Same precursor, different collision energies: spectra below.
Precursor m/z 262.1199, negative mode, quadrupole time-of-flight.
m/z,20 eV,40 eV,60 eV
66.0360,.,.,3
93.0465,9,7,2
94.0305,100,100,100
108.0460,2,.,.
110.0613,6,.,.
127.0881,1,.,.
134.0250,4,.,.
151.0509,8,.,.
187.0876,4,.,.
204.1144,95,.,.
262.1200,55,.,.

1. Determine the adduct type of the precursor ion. [M-H]-
2. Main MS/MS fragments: 204.1144 C11H14N3O-, 94.0305 C5H4NO-
3. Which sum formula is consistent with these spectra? C13H17N3O3
4. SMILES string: CC1NC(=O)CCC1NC(=O)COc1cccnc1
